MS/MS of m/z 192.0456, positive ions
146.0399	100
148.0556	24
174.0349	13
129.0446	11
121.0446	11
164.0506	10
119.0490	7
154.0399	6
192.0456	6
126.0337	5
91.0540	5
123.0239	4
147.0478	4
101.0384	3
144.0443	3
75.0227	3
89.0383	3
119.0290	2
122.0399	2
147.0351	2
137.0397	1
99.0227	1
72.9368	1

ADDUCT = [M+H]+
FORMULA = C10H6FNO2
SMILES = O=C(O)c1ccc(F)c2ccncc12
INSTRUMENT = Orbitrap ID-X
COLLISION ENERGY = NCE 60%
